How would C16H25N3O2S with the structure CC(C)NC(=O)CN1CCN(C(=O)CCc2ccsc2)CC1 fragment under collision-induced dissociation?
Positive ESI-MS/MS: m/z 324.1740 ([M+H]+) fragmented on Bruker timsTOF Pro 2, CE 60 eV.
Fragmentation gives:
Mass | RA
--- | ---
70.0657 | 57
73.0114 | 57
77.0392 | 29
84.0448 | 38
84.0691 | 60
97.0111 | 999
98.0605 | 178
99.0922 | 442
100.0222 | 41
111.0267 | 267
112.0231 | 97
114.0378 | 64
124.0220 | 25
126.0376 | 630
138.0382 | 37
140.1069 | 30
CCS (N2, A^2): 178.2
